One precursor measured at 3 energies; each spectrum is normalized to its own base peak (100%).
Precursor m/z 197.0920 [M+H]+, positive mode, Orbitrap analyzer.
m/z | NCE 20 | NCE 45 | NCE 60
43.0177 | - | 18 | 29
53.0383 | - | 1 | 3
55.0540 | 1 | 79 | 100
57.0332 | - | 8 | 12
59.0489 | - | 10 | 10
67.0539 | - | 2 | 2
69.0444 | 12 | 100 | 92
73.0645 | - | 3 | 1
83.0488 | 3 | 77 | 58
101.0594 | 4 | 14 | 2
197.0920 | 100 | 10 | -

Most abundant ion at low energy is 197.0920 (C9H13N2O3+); at high energy it is 55.0540 (C4H7+).
Fragment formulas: 101.0594 C5H9O2+, 83.0488 C5H7O+, 69.0444 C3H5N2+, 57.0332 C3H5O+, 55.0540 C4H7+, 43.0177 C2H3O+
Chemical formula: C9H12N2O3
Report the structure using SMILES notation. O=C(O)C1CCC(Cn2ccnc2)O1
